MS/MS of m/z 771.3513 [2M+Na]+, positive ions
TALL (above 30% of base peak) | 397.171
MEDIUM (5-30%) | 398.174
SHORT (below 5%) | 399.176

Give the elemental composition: C21H24F2N2O2
Which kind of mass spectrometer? Bruker timsTOF Pro 2
Which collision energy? 20 eV
Collision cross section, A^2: 273.3
